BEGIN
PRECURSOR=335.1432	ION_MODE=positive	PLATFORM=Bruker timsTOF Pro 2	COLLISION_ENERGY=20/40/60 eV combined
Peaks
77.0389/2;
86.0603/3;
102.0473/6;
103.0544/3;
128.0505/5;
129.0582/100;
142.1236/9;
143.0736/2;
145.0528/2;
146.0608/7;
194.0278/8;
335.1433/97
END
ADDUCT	[M+H]+
FRAGMENTS	194.0278 C9H8NO2S+; 142.1236 C8H16NO+; 129.0582 C9H7N+; 128.0505 C9H6N+
FORMULA	C17H22N2O3S
GROUPS	sulfonamide, benzene ring, pyridine, morpholine
NAME	5-{[3-(2-methylpropyl)morpholin-4-yl]sulfonyl}quinoline
SMILES	CC(C)CC1COCCN1S(=O)(=O)c1cccc2ncccc12
